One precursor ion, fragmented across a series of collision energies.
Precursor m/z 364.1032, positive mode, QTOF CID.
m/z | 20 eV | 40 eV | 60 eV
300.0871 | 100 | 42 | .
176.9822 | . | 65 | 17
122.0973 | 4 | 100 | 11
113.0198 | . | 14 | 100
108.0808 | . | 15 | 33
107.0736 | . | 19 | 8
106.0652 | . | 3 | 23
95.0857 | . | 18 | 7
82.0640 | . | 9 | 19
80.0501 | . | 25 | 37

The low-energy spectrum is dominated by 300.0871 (C14H16F2NO2S+), the high-energy spectrum by 113.0198 (C6H3F2+).
1. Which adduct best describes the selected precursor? [M+H]+
2. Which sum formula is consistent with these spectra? C15H19F2NO5S
3. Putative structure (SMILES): CC(C)(C(=O)O)C1(O)CCN(S(=O)(=O)c2cccc(F)c2F)CC1
